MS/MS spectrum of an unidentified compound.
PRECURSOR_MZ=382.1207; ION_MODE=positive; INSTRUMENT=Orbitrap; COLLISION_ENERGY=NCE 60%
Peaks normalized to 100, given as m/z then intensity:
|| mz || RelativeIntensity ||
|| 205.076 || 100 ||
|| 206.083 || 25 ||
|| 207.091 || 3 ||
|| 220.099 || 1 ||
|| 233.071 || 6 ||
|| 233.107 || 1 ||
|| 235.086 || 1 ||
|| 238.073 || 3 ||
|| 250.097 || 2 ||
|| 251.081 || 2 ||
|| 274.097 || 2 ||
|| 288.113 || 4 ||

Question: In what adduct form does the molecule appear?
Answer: [M+H]+
Question: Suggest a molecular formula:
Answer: C20H19N3O3S
Question: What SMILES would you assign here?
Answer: CSCCC(NC(=O)c1cc(-c2ccccn2)nc2ccccc12)C(=O)O
